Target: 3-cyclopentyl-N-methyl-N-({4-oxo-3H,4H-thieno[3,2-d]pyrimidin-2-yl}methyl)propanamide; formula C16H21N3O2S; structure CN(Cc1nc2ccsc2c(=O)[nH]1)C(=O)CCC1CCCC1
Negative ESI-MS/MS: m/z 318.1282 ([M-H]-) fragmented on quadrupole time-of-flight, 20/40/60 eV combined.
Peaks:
81.9760; 3 / 107.9911; 4 / 150.9969; 7 C6H3N2OS- / 164.0045; 9 C7H4N2OS- / 194.0397; 100 C8H8N3OS- / 318.1289; 50 C16H20N3O2S-
CCS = 176.3
